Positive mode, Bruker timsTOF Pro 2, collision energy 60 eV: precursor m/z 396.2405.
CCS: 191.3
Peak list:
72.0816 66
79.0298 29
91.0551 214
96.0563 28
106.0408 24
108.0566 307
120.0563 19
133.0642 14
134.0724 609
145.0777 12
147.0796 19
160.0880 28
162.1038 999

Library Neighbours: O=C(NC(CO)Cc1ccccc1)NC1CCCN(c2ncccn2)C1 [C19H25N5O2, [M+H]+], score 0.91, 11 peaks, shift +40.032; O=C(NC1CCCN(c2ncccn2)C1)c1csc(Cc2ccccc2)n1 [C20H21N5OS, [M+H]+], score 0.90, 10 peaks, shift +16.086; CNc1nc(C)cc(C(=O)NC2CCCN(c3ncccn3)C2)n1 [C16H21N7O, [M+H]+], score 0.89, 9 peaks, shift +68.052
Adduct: [M+H]+
Formula: C22H29N5O2
Precursor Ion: C22H30N5O2+
Fragments: 162.1038 C9H12N3+; 134.0724 C7H8N3+; 108.0566 C5H6N3+; 91.0551 C7H7+; 72.0816 C4H10N+
Smiles: CCCC(NC(=O)Cc1ccccc1)C(=O)NC1CCCN(c2ncccn2)C1
